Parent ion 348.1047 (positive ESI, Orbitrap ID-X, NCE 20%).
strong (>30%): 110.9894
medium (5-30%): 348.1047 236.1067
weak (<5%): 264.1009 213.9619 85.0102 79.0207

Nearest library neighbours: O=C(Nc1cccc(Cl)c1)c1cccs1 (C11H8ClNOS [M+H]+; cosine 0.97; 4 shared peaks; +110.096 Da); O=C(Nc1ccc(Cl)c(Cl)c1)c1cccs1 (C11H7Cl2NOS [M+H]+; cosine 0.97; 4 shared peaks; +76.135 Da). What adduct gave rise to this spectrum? [M+H-H2O]+. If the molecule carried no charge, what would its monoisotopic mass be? 365.1086. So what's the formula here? C21H19NO3S. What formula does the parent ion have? C21H18NO2S+. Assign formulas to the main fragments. 236.1067 C16H14NO+; 110.9894 C5H3OS+. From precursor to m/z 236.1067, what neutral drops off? C5H4OS. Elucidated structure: Cc1ccc(C(=O)COc2cccc(NC(=O)c3cccs3)c2)cc1C.
